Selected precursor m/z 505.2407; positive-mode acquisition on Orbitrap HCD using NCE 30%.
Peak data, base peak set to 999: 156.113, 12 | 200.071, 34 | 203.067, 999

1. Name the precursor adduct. [M+H]+
2. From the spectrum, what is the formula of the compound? C29H30F2N4O2
3. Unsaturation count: 16
4. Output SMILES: NC(CC(=O)N1CCN(C(c2ccc(F)cc2)c2ccc(F)cc2)CC1)C(=O)N1Cc2ccccc2C1
5. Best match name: 1G244
